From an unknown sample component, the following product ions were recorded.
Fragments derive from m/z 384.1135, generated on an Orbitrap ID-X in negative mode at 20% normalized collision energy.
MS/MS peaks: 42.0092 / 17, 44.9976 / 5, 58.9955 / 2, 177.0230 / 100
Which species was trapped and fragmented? [M+HCOO]-
Neutral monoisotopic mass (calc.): 339.1154
What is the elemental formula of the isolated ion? C18H18N5O3S-
Determine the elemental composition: C17H17N5OS
Ring/double-bond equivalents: 12
Notes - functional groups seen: amide; thioether; benzene ring
Structural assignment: c1(NC(=O)CCSc2nnnn2-c2ccccc2)cccc(C)c1
What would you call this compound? N-(3-methylphenyl)-3-[(1-phenyl-1H-tetraazol-5-yl)sulfanyl]propanamide
